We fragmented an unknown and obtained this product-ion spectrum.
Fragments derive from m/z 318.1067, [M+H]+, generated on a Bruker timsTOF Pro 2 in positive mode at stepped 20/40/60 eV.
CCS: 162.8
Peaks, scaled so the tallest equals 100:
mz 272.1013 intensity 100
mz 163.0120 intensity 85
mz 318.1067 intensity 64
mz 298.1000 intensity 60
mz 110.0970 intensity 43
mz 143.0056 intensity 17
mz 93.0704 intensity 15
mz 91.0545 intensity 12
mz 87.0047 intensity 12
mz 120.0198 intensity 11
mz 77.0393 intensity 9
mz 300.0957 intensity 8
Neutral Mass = 317.0987
Neutral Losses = FH (hydrogen fluoride) to 298.1000; CH2O2 (formic acid (or H2O + CO)) to 272.1013
Formula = C13H14F3N3O3
Rdbe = 7
Groups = carboxylic acid; amide; pyrrolidine; pyrazole; trifluoromethyl
Smiles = O=C(c1[nH]ncc1C(F)(F)F)N1CCC2(C(=O)O)CCCC12
